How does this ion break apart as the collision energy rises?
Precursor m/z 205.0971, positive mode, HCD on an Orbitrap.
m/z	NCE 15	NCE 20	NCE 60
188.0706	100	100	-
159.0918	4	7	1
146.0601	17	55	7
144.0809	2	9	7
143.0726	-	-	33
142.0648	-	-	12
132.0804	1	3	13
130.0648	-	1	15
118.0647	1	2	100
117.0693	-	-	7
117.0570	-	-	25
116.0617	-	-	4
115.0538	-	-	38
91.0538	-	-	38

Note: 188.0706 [C11H10NO2+] is the top peak at low CE, replaced by 118.0647 [C8H8N+] once the energy is high.
1. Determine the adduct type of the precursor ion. [M+H]+
2. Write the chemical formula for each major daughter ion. 188.0706 C11H10NO2+; 143.0726 C10H9N+; 142.0648 C10H8N+; 132.0804 C9H10N+; 130.0648 C9H8N+; 118.0647 C8H8N+; 117.0570 C8H7N+; 115.0538 C9H7+
3. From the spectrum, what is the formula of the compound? C11H12N2O2
4. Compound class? Indolyl carboxylic acids and derivatives
5. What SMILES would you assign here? NC(Cc1c[nH]c2ccccc12)C(=O)O
6. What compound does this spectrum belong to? D-Tryptophan
